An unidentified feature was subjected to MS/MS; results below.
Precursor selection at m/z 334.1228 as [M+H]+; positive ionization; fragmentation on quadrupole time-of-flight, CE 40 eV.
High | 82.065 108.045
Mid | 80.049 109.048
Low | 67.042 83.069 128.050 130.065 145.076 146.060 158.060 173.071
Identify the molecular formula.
C16H19N3O3S
Deduced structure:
Cn1cccc1C(=O)Nc1cccc2c1CCN(S(C)(=O)=O)C2
Compound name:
N-(2-methanesulfonyl-1,2,3,4-tetrahydroisoquinolin-5-yl)-1-methyl-1H-pyrrole-2-carboxamide
